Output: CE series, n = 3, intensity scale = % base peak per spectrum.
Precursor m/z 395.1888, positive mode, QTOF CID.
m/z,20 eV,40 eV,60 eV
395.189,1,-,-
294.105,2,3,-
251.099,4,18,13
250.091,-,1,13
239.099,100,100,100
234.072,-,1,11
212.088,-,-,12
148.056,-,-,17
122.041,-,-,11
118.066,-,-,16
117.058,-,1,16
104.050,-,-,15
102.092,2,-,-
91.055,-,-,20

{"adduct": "[M+H]+", "fragments": "251.099 C16H12FN2+, 250.091 C16H11FN2+, 239.099 C15H12FN2+, 234.072 C16H9FN+", "formula": "C22H23FN4O2", "smiles": "O=C(NCc1cn(-c2ccccc2)nc1-c1ccc(F)cc1)NC1(CO)CCC1"}
